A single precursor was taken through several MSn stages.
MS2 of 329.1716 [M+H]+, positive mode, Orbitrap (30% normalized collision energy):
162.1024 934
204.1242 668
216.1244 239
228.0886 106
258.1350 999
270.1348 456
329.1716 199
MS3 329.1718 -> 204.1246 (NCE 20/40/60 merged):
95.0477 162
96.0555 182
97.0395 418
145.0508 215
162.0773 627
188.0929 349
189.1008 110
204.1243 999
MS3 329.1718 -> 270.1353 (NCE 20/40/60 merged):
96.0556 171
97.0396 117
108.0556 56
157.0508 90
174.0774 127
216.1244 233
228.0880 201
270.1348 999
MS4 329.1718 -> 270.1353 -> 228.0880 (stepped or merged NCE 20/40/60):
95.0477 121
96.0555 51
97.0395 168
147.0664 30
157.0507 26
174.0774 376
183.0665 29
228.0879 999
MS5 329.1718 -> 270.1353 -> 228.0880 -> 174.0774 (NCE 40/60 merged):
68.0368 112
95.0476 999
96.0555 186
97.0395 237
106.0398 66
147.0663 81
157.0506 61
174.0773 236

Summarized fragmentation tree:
C16H21N6O2+ -(C6H7NO2)-> C10H14N5+
C16H21N6O2+ -(C2H5NO)-> C14H16N5O+ -(C3H6)-> C11H10N5O+ -(C3H2O)-> C8H8N5+
{"formula": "C16H20N6O2", "smiles": "CC(=O)N1CC(C(=O)Nc2cc(C(C)C)nn2-c2ncccn2)C1", "name": "1-acetyl-N-[3-(propan-2-yl)-1-(pyrimidin-2-yl)-1H-pyrazol-5-yl]azetidine-3-carboxamide"}
